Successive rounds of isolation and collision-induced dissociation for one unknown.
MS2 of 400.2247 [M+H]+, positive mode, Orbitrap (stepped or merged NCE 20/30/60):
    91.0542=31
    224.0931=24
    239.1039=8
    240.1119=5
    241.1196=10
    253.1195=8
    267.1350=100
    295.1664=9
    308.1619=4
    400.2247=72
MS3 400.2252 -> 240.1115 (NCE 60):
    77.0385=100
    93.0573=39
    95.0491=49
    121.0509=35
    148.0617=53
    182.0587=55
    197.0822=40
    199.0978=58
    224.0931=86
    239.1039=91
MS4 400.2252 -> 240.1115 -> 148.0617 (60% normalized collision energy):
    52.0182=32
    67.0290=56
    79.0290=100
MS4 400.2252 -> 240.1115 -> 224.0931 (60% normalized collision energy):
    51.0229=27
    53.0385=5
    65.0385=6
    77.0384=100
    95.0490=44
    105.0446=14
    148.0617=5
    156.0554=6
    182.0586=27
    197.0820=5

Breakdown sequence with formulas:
C23H26N7+ -(C11H14N)-> C12H12N6+ -(C6H6N)-> C6H6N5+
C23H26N7+ -(C11H14N)-> C12H12N6+ -(H2N)-> C12H10N5+
Based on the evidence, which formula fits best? C23H25N7. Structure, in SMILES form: Cn1ncc2c(Nc3ccccc3)nc(N3CCN(Cc4ccccc4)CC3)nc21.
